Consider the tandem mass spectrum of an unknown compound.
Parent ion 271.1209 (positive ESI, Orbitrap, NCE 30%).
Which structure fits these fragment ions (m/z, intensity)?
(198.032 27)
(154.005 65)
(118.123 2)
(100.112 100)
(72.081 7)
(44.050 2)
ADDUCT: [M+H]+
FORMULA: C13H19ClN2O2
SMILES: C(C)N(CC)CCOC(=O)c1ccc(N)cc1Cl
NAME: Chloroprocaine
